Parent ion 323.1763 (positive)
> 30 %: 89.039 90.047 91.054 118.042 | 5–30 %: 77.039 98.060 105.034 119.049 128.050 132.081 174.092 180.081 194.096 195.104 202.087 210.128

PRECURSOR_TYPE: [M+H]+
Exact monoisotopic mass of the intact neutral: 322.1681
Formula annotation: C20H22N2O2
Annotate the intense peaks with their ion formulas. 91.054 C7H7+; 90.047 C7H6+; 89.039 C7H5+
SMILES: CCc1cccc(NC(=O)c2ccc(CN3CCCC3=O)cc2)c1
Instrument: Bruker timsTOF Pro 2
Energy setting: 60 eV
Collision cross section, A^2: 190.1
